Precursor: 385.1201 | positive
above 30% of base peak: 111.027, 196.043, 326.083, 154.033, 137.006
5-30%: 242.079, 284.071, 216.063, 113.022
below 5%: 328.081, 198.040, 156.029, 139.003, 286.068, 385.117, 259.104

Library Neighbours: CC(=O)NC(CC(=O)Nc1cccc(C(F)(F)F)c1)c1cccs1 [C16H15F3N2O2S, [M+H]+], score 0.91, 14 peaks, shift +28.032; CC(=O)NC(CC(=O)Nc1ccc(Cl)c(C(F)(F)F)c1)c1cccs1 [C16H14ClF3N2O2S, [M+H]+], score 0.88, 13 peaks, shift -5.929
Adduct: [M+H]+
Neutral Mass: 384.1119
Candidate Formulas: C18H19F3N2O2S (+2.3 ppm), C12H24ClF3N2O4S (+8.0 ppm), C14H22F2N2O6S (-10.0 ppm); 161 CHNOPSFCl formulas within 10 ppm
Formula: C18H19F3N2O2S
Precursor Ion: C18H20F3N2O2S+
Fragments: 326.083 C16H15F3NOS+, 196.043 C9H10NO2S+, 154.033 C7H8NOS+, 137.006 C7H5OS+, 111.027 C6H7S+
Smiles: s1cccc1C(CC(=O)Nc1cccc(CCC(F)(F)F)c1)NC(C)=O
Instrument: Bruker timsTOF Pro 2
Collision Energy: 20 eV
Ccs: 183.6
